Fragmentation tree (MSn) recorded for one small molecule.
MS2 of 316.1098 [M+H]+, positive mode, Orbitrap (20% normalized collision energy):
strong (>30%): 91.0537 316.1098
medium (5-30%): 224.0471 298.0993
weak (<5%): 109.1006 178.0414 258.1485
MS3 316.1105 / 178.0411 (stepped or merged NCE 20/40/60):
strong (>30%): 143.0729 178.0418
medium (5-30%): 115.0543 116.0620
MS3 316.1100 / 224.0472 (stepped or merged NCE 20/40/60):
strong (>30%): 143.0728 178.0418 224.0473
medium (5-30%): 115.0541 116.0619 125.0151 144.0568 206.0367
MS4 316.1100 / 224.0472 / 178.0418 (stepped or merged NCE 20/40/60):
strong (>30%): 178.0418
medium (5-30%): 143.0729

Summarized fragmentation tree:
C18H19ClNO2+, minus C8H10O2 gives C10H9ClN+
C18H19ClNO2+, minus C7H8 gives C11H11ClNO2+, minus CH2O2 gives C10H9ClN+
What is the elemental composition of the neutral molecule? C18H18ClNO2
Structure, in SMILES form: O=C(O)C1CN(Cc2ccccc2)CC1c1ccc(Cl)cc1
